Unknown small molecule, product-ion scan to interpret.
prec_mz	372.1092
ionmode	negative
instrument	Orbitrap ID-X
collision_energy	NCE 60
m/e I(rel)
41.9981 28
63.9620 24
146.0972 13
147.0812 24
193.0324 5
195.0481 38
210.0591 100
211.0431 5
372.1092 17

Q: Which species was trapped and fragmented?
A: [M-H]-
Q: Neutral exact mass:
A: 373.1159
Q: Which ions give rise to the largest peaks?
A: 210.0591 C10H12NO2S-, 195.0481 C10H11O2S-, 41.9981 CNO-
Q: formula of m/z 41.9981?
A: CNO-
Q: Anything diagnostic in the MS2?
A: 41.9981 = cyanate
Q: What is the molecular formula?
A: C17H21F2NO4S
Q: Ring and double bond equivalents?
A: 7
Q: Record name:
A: 2,2-difluoro-2-(oxan-4-yl)-N-(5,6,7,8-tetrahydronaphthalene-2-sulfonyl)acetamide
Q: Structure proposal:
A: FC(F)(C(=O)NS(=O)(=O)c1ccc2c(c1)CCCC2)C1CCOCC1
